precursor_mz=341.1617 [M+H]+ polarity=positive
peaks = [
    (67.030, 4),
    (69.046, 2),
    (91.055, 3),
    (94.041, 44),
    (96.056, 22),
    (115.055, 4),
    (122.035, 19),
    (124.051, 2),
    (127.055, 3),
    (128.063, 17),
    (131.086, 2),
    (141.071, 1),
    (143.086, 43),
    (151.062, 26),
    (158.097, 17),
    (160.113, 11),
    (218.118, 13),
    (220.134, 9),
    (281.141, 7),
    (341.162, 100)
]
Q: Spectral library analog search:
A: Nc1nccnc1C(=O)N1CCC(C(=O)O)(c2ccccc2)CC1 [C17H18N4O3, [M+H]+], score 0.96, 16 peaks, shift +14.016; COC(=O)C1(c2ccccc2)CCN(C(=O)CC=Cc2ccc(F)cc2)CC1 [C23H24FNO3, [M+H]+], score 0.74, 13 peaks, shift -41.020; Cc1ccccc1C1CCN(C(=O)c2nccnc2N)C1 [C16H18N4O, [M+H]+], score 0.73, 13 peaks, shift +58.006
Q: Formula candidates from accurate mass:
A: C13H23F3N4OS (-0.1 ppm), C10H22ClFN8O2 (+1.8 ppm), C18H20N4O3 (+2.6 ppm), C14H25FO8 (+3.2 ppm), C13H21ClN8O (+5.1 ppm); 48 CHNOPSFCl formulas within 10 ppm
Q: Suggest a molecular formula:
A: C18H20N4O3
Q: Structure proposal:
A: COC(=O)C1(c2ccccc2)CCN(C(=O)c2nccnc2N)CC1
Q: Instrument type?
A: Bruker timsTOF Pro 2
Q: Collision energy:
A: 20/40/60 eV combined
Q: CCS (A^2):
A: 187.5
